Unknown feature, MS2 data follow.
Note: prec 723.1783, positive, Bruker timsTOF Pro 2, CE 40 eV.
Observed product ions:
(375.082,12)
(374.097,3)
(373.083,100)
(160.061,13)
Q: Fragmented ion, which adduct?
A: [2M+Na]+
Q: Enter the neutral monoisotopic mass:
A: 350.0936
Q: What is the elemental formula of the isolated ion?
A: C32H36N4NaO10S2+
Q: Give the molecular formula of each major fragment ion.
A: 373.083 C16H18N2NaO5S+
Q: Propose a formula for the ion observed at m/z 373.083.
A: C16H18N2NaO5S+
Q: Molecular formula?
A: C16H18N2O5S
Q: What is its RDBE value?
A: 9
Q: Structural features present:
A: carboxylic acid, sulfonamide, benzene ring, pyridine
Q: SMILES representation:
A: CCn1cccc(NS(=O)(=O)c2cc(C)c(C)c(C(=O)O)c2)c1=O
